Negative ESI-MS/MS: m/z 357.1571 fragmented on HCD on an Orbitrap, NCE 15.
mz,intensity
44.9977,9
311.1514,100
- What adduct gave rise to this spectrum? [M+HCOO]-
- Exact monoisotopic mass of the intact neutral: 312.1586
- Assigned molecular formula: C17H20N4O2
- Calculated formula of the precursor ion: C18H21N4O4-
- Annotate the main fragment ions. 311.1514 C17H19N4O2-
- What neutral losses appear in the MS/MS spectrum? CH2O2 (formic acid from the adduct) to 311.1514
- Annotation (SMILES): c1(N2CCC(C(=O)NCc3cccc(O)c3)CC2)cnccn1
